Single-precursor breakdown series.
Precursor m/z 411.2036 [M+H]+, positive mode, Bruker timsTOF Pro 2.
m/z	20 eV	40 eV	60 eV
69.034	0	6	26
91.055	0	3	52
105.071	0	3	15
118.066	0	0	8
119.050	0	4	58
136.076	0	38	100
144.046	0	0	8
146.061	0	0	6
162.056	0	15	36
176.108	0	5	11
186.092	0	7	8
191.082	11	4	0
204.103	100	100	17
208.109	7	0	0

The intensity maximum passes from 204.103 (C12H14NO2+) at low energy to 136.076 (C8H10NO+) at high energy.
{"fragments": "204.103 C12H14NO2+; 191.082 C10H11N2O2+; 176.108 C11H14NO+; 162.056 C9H8NO2+; 136.076 C8H10NO+; 119.050 C8H7O+; 105.071 C8H9+; 91.055 C7H7+", "formula": "C22H26N4O4", "smiles": "CCC1Oc2cc(C(C)NC(=O)NCc3ccc(CC(N)=O)cc3)ccc2NC1=O"}
